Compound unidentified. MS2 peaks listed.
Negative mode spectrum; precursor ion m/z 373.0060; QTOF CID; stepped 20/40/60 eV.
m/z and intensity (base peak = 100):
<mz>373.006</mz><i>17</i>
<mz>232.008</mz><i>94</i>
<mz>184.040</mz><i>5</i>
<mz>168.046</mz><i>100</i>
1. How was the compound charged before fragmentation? [M-H]-
2. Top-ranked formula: C17H11ClN2O4S
3. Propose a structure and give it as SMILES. O=C1Nc2ccc(S(=O)(=O)Nc3cc(Cl)ccc3O)c3cccc1c23
